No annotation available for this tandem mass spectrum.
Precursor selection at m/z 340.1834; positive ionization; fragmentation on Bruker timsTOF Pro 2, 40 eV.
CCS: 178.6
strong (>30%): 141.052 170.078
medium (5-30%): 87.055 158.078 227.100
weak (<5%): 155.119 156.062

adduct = [M+H]+
formula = C17H23F2N3O2
smiles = NC(=O)CN(CC(=O)NCCc1c(F)cccc1F)C1CCCC1
